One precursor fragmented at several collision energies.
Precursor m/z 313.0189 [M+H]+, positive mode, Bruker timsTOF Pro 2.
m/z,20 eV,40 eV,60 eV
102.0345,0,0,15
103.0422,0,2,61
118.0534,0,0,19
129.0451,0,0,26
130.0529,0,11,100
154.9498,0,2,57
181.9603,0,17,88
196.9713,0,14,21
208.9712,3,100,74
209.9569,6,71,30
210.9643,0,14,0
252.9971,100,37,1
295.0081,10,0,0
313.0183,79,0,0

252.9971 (C10H10BrN2O+) dominates at low energy and 130.0529 (C8H6N2+) at high energy.
{"fragments": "252.9971 C10H10BrN2O+, 210.9643 C8H6BrNO+, 209.9569 C8H5BrNO+, 208.9712 C8H6BrN2+, 196.9713 C7H6BrN2+, 181.9603 C7H5BrN+, 154.9498 C6H4Br+, 130.0529 C8H6N2+", "formula": "C12H13BrN2O3", "name": "N-[5-bromo-2-(4,5-dihydro-1,3-oxazol-2-yl)phenyl]-2-methoxyacetamide", "smiles": "c1c(Br)ccc(C2=NCCO2)c1NC(=O)COC"}
